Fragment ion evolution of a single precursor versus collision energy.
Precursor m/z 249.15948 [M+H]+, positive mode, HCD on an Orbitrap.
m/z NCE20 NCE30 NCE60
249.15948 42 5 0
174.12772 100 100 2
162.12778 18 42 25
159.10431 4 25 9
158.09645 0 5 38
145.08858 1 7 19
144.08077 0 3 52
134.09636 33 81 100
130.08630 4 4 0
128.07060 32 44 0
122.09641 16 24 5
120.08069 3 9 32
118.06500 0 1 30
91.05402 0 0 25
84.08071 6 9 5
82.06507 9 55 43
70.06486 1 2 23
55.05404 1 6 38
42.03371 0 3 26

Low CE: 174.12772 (C12H16N+) most intense. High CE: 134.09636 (C9H12N+) most intense.
{"fragments": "174.12772 C12H16N+, 162.12778 C11H16N+, 159.10431 C11H13N+, 158.09645 C11H12N+, 145.08858 C10H11N+, 144.08077 C10H10N+, 134.09636 C9H12N+, 128.07060 C6H10NO2+", "formula": "C14H20N2O2", "smiles": "CCC1CN(C)c2ccccc2CN1CC(=O)O"}
